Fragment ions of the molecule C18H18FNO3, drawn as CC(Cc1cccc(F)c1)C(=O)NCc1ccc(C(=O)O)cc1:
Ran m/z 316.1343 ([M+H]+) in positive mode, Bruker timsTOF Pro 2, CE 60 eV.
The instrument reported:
mz = { 77.039,79.055,83.029,107.049,109.045,135.044 };
intensity = { 27,6,2,100,23,12 };
annotation = ["C6H5+","","","C7H7O+","C7H6F+","C8H7O2+"]
